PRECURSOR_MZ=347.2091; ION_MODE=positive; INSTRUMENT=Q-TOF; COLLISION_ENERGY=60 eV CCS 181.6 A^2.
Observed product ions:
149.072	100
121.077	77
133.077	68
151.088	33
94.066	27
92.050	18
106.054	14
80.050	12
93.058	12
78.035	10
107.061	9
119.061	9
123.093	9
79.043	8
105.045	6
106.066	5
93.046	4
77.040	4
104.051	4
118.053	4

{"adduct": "[M+H]+", "formula": "C18H26N4O3", "smiles": "CN(C)c1ccncc1C(=O)N1CCC(C2OCCC2C(N)=O)CC1"}
